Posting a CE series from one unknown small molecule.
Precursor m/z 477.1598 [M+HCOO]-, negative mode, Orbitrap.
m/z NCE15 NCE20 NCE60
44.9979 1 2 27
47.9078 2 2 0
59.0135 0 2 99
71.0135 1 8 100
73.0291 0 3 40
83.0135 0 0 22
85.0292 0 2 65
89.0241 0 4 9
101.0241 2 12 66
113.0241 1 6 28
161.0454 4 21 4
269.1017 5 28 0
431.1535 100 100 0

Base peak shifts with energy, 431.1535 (C19H27O11-) first, then 71.0135 (C3H3O2-) at the top of the ramp.
{"fragments": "431.1535 C19H27O11-; 269.1017 C13H17O6-; 161.0454 C6H9O5-; 113.0241 C5H5O3-; 101.0241 C4H5O3-; 85.0292 C4H5O2-; 83.0135 C4H3O2-; 73.0291 C3H5O2-", "formula": "C19H28O11", "smiles": "C1(O)C(COC2OC(CO)C(O)C(O)C2O)OC(OCc2ccccc2)C(O)C1O", "name": "Benzyl gentiobioside"}
